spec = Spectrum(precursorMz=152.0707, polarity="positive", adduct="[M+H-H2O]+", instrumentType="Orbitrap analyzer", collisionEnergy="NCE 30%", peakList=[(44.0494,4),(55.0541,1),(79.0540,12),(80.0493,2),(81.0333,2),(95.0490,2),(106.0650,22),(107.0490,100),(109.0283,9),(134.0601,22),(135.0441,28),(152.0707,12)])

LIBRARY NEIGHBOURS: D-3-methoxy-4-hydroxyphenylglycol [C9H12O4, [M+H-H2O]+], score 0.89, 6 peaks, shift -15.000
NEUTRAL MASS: 169.0739
FORMULA: C8H11NO3
PRECURSOR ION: C8H10NO2+
NEUTRAL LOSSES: H3N (ammonia) to 135.0441, H2O (water) to 134.0601
RDBE: 4
NP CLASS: Alkaloids > Tyrosine alkaloids > Phenylethylamines
SMILES: c1(C(O)CN)ccc(O)c(O)c1
NAME: norepinephrine
REPORTED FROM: Vicia faba, Portulaca oleracea, Homo sapiens, Portulaca grandiflora
